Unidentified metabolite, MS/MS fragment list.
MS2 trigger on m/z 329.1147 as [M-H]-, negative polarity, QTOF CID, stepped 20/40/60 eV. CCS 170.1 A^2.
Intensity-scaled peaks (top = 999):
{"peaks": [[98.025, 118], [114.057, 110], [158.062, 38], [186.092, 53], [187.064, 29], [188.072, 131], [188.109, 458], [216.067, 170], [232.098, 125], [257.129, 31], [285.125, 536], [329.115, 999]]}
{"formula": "C17H18N2O5", "smiles": "O=C1CC(Cc2ccc(C(=O)N3CCCC3C(=O)O)cc2)C(=O)N1"}
